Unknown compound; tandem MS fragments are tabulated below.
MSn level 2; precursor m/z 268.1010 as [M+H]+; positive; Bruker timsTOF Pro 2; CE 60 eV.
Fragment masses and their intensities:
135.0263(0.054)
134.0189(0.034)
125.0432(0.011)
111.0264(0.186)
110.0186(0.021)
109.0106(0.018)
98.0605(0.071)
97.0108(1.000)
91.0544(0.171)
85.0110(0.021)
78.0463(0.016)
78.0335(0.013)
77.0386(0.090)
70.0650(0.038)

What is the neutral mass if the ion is [M+H]+? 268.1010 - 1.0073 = 267.0937 Da.
The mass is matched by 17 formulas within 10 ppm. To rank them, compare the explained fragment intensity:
C13H17NO3S +3.0 ppm, 99%
C7H18N5O2PS +6.9 ppm, 99%
C11H14FN5S -6.3 ppm, 95%
C10H18FNO4S -1.2 ppm, 78%
C8H18ClN5OS +6.2 ppm, 78%
Rather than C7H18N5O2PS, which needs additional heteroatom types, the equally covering C13H17NO3S is selected (+3.0 ppm, RDBE 6).
Annotated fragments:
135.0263 C8H7S+, loss of C5H11NO3
134.0189 C8H6S+, loss of C5H12NO3
111.0264 C6H7S+, loss of C7H11NO3
98.0605 C5H8NO+, loss of C8H10O2S
97.0108 C5H5S+, loss of C8H13NO3
70.0650 C4H8N+, loss of C9H10O3S; pyrrolinium (proline/pyrrolidine immonium)
Final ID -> O=C(O)C1CCN(C(=O)CCCc2cccs2)C1 | C13H17NO3S
